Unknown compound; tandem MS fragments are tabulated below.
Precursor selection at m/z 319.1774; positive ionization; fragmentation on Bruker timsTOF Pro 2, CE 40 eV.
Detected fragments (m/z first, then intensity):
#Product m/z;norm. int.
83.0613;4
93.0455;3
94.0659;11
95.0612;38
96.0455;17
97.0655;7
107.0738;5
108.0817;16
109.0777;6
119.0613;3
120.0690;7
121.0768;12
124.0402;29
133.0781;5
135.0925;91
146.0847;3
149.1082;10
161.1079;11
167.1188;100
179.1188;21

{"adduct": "[M+H]+", "formula": "C16H22N4O3", "groups": "amide, pyrazole", "smiles": "Cc1nc(C)c(C(=O)NCC2CCCOC2c2cnn(C)c2)o1"}
